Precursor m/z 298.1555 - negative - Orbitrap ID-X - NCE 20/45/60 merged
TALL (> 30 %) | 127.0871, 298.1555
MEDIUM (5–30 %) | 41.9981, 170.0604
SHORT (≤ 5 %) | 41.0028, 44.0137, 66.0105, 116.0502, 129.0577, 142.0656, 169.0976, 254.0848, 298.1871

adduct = [M-H]-
formula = C17H21N3O2
smiles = C1CCCC(C(N)=O)N1C(=O)CCc1ccc2[nH]ccc2c1
